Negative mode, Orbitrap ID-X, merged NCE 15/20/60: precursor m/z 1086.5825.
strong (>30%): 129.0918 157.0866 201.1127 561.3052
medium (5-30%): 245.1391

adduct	[M+HCOO]-
formula	C53H87NO19
precursor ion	C54H88NO21-
groups	ester; lactone; ketone; aldehyde; alcohol; methoxy; tertiary amine
smiles	CCC1OC(=O)CC(OC(C)=O)C(C)C(OC2OC(C)C(OC3CC(C)(O)C(OC(=O)CC(C)C)C(C)O3)C(N(C)C)C2O)C(CC=O)CC(C)C(=O)C=CC(C)=CC1COC1OC(C)C(O)C(OC)C1OC
name	Tylvalosin
reported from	Streptomyces thermotolerans
